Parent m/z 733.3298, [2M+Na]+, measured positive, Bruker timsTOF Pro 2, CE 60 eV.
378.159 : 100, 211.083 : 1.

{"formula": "C20H22FN3O2", "fragments": "378.159 C20H22FN3NaO2+"}
